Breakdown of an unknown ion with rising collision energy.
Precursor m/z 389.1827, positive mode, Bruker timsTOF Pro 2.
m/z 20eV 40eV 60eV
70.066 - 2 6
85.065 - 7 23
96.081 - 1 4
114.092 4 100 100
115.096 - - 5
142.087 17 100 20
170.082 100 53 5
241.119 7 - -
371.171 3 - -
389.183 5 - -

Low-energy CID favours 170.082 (C8H12NO3+), whereas high-energy CID favours 114.092 (C6H12NO+).
Which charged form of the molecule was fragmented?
[M+H]+
Key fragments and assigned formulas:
170.082 C8H12NO3+; 142.087 C7H12NO2+; 114.092 C6H12NO+; 85.065 C5H9O+
Composition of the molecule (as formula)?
C19H24N4O5
Q: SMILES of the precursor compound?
COc1ccccc1-c1noc(C(C)NC(=O)CN2CCCCC(O)C2=O)n1
